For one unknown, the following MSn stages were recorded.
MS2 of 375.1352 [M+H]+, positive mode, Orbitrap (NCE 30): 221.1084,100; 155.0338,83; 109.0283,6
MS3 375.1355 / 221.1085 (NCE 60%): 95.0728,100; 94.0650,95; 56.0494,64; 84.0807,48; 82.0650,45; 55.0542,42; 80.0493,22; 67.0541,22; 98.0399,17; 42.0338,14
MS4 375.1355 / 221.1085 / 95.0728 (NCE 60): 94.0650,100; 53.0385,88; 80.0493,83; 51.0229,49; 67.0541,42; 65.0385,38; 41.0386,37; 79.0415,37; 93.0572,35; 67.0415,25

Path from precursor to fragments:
C19H20FN2O5+, minus C7H6O4 gives C12H14FN2O+, minus C6H5FNO gives C6H9N+
{"formula": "C19H19FN2O5", "smiles": "O=c1cc(CO)oc(CN2CCC(c3noc4cc(F)ccc34)CC2)c1O"}
